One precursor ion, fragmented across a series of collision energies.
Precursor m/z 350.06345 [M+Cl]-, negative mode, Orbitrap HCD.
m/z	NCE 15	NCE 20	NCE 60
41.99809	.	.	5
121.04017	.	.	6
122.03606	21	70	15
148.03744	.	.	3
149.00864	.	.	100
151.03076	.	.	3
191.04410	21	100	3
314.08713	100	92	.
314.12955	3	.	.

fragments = 314.08713 C12H11F3N5O2-, 191.04410 C7H6F3N2O-, 122.03606 C5H4N3O-
formula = C12H12F3N5O2
smiles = Cc1cc(NC(=O)C(C)n2nc(C(F)(F)F)ccc2=O)n[nH]1
